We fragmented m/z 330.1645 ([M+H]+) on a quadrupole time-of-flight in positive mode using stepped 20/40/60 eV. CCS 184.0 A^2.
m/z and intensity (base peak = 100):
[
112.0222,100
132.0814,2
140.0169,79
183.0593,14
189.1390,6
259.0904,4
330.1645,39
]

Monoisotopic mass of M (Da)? 329.1562
Precursor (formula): C18H24N3OS+
Dominant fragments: 259.0904 C14H15N2OS+, 189.1390 C12H17N2+, 183.0593 C8H11N2OS+, 140.0169 C6H6NOS+, 112.0222 C5H6NS+
Which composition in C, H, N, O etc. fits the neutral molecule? C18H23N3OS
How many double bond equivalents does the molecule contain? 9
Candidate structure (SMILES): CCc1ncc(C(=O)N2CCN(c3ccccc3)CC2CC)s1
